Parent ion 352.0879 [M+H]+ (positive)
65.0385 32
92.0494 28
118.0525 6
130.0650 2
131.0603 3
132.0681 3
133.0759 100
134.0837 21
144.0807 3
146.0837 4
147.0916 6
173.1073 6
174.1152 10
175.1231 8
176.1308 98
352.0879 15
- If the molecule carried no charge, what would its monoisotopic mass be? 351.0808
- Give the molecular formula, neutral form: C16H18ClN3O2S
- Putative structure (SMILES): CC1CN(C)c2ccccc2N(S(=O)(=O)c2cncc(Cl)c2)C1
- MS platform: Orbitrap ID-X, MSn scans merged into one pseudo-MS2
- Collision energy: NCE 15/20/30/40/60 merged
